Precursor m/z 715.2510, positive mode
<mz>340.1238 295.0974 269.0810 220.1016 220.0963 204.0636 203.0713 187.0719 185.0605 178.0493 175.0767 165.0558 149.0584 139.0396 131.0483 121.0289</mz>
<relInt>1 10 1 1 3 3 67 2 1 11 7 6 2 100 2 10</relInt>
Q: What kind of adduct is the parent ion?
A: [2M+H]+
Q: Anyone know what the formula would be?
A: C19H19NO6
Q: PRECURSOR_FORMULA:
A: C38H39N2O12+
Q: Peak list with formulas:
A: 203.0713 C12H11O3+; 178.0493 C9H8NO3+; 139.0396 C7H7O3+
Q: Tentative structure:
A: Cc1oc(CNC(=O)C2CC2c2ccc3c(c2)OCCO3)cc1C(=O)O
Q: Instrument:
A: Bruker timsTOF Pro 2
Q: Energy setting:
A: 60 eV
Q: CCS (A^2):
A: 260.1
